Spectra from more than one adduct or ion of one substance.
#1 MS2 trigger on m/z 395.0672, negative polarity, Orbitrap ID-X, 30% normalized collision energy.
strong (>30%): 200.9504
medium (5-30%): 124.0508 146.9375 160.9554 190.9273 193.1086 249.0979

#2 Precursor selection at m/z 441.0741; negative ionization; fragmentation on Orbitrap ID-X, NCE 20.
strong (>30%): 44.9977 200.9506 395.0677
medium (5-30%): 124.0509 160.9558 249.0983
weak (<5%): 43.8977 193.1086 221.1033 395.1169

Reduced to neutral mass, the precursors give 396.0745 from 395.0672 as [M-H]-; 396.0759 from 441.0741 as [M+HCOO]-.
Which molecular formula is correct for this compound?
C17H18Cl2N4O3
Fragmentation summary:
from the [M-H]- precursor, 249.0979 C11H13N4O3-; 200.9504 C8H3Cl2O2-; 193.1086 C9H13N4O-; 124.0508 C5H6N3O-
Any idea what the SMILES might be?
C(C)(=O)Nc1cnn(C2CCN(C(=O)COc3ccc(Cl)cc3Cl)C2)c1
Compound:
N-(1-{1-[2-(2,4-dichlorophenoxy)acetyl]pyrrolidin-3-yl}-1H-pyrazol-4-yl)acetamide
